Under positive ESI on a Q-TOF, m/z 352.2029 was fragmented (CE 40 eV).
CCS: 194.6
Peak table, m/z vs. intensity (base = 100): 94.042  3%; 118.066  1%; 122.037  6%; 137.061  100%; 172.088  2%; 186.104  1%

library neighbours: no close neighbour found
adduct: [M+H]+
formula: C21H25N3O2
fragments: 137.061 C8H9O2+
smiles: COc1cc(CNc2cnn(-c3ccccc3)c2C)ccc1OC(C)C
name: N-{[3-methoxy-4-(propan-2-yloxy)phenyl]methyl}-5-methyl-1-phenyl-1H-pyrazol-4-amine
